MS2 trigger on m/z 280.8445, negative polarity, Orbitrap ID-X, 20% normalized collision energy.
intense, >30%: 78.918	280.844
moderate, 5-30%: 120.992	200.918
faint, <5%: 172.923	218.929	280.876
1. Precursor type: [M-H]-
2. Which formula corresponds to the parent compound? C6H4Br2O3
3. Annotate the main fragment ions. 200.918 C6H2BrO3-; 120.992 C6HO3-; 78.918 Br-
4. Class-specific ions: 78.918 = bromide
5. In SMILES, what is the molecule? Oc1cc(O)c(Br)c(O)c1Br
6. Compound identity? 2,4-dibromobenzene-1,3,5-triol
